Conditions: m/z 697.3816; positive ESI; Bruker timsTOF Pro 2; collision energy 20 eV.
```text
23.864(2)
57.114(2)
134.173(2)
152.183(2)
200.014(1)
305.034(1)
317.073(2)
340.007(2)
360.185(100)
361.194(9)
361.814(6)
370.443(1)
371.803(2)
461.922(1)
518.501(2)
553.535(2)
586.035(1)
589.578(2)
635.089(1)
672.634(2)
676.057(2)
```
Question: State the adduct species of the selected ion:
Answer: [2M+Na]+
Question: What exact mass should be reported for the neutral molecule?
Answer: 337.1966
Question: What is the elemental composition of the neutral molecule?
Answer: C18H25F2N3O
Question: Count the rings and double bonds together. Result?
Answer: 7
Question: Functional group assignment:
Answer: tertiary amine; urea; benzene ring; pyrrolidine; aryl fluoride
Question: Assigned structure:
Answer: CCC(NC(=O)N1CCC(N2CCCC2)C1)c1cc(F)ccc1F
Question: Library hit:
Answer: N-[1-(2,5-difluorophenyl)propyl]-[1,3'-bipyrrolidine]-1'-carboxamide
